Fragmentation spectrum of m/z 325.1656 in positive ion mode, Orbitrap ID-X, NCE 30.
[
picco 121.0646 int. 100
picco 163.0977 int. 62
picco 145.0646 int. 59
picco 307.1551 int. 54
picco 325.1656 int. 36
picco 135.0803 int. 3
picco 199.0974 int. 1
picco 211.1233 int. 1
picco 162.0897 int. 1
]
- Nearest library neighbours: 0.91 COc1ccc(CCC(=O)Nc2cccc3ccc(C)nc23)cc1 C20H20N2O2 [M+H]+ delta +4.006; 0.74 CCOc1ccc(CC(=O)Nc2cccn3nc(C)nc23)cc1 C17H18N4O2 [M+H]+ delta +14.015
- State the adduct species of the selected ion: [M+H]+
- Computed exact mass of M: 324.1586
- Formulas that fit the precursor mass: C18H20N4O2 (-0.9 ppm), C10H24N6O4S (+1.1 ppm), C11H20N10S (-3.0 ppm); 18 CHNOPSFCl formulas within 5 ppm
- Which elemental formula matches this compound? C18H20N4O2
- Annotated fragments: 163.0977 C8H11N4+, 145.0646 C10H9O+, 121.0646 C8H9O+
- What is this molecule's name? N-{2-ETHYL-[1,2,4]TRIAZOLO[1,5-A]PYRIDIN-8-YL}-3-(4-METHOXYPHENYL)PROPANAMIDE
- Annotation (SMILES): c12nc(CC)nn1cccc2NC(=O)CCc1ccc(OC)cc1
